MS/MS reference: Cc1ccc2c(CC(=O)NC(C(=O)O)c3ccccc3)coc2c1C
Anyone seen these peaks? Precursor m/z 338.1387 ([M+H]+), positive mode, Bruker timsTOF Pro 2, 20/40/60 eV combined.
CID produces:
79.0545 [240] [C6H7+] 106.0660 [567] [C7H8N+] 107.0500 [163] [C7H7O+] 116.0627 [166] [C9H8+] 135.0451 [446] [C8H7O2+] 152.0716 [338] [C8H10NO2+] 159.0813 [1000] [C11H11O+] 292.1333 [190] [C19H18NO2+]
CCS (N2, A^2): 179.7
